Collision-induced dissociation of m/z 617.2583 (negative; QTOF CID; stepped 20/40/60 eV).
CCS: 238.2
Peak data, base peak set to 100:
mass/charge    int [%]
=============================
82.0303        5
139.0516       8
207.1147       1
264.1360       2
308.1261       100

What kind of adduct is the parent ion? [2M-H]-
MolecularFormula: C14H19N3O5
Identify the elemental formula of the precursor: C28H37N6O10-
Fragmentation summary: 308.1261 C14H18N3O5-, 139.0516 C6H7N2O2-, 82.0303 C4H4NO-
What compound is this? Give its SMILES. c1(=O)n(C)cc(C(=O)N2CCC(CC)(C(=O)O)C2)c(=O)n1C
